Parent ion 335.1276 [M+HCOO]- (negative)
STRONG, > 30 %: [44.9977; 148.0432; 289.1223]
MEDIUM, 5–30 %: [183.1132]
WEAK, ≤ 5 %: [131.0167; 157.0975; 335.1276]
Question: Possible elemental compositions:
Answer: C12H22N2O4S (-2.2 ppm), C12H19F5O2 (-3.9 ppm), C18H17F3 (+4.0 ppm), C20H18O2 (-4.4 ppm), C11H20FN4O2P (-4.8 ppm); 14 CHNOPSFCl formulas within 5 ppm
Question: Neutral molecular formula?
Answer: C12H22N2O4S
Question: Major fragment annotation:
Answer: 289.1223 C12H21N2O4S-; 183.1132 C9H15N2O2-; 148.0432 C5H10NO2S-
Question: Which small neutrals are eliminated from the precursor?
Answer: CH2O2 (formic acid from the adduct) to 289.1223
Question: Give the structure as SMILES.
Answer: COC1(CNC(=O)N2CCS(=O)(=O)CC2C)CCC1
Question: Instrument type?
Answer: Orbitrap ID-X
Question: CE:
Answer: NCE 15%
